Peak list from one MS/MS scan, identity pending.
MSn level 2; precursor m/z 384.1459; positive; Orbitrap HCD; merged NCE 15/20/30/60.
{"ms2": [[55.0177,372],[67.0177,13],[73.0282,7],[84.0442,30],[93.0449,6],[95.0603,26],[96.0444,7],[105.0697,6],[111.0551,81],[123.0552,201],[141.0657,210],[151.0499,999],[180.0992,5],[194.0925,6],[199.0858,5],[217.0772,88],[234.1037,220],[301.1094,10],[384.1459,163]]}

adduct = [M+H]+
precursor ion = C19H19FN5O3+
formula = C19H18FN5O3
rdbe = 13
groups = amide, benzene ring, pyrimidine, aryl fluoride
smiles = c1nc(C)cc(=O)n1CC(=O)NCCn1nc(-c2ccc(F)cc2)ccc1=O
